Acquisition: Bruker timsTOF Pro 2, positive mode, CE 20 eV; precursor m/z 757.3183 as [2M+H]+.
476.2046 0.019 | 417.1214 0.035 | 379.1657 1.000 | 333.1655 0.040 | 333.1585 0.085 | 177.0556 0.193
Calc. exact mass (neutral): 378.1580. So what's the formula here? C22H22N2O4. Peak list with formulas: 379.1657 C22H23N2O4+, 333.1585 C21H21N2O2+, 177.0556 C10H9O3+. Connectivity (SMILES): [nH]1cc(CC(=O)NC(C(=O)O)c2ccc3c(c2)CCO3)c2cccc(CC)c12. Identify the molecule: 2-(2,3-dihydro-1-benzofuran-5-yl)-2-[2-(7-ethyl-1H-indol-3-yl)acetamido]acetic acid.
